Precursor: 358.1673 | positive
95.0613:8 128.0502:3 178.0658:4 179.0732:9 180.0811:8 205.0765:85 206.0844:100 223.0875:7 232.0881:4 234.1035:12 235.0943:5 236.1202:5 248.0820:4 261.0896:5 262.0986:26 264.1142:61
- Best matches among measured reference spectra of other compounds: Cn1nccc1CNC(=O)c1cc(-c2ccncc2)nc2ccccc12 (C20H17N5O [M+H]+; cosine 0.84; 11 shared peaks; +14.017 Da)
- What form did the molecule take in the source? [M+H]+
- Assigned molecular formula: C21H19N5O
- Proposed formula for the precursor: C21H20N5O+
- Give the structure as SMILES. CN(Cc1cnn(C)c1)C(=O)c1cc(-c2ccncc2)nc2ccccc12
- Which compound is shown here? N-methyl-N-[(1-methyl-1H-pyrazol-4-yl)methyl]-2-(pyridin-4-yl)quinoline-4-carboxamide
- Instrument: Bruker timsTOF Pro 2
- Which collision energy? 60 eV
- CCS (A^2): 192.4
